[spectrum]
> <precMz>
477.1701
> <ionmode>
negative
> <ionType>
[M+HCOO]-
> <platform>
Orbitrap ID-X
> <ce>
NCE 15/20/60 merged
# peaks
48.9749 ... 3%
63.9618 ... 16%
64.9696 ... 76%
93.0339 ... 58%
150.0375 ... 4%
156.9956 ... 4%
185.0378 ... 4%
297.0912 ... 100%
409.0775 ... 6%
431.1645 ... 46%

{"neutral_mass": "432.1719", "formula": "C22H28N2O5S", "rdbe": "10", "smiles": "COc1ccc(CCS(=O)(=O)NCC2CCN(C(=O)Oc3ccccc3)CC2)cc1"}
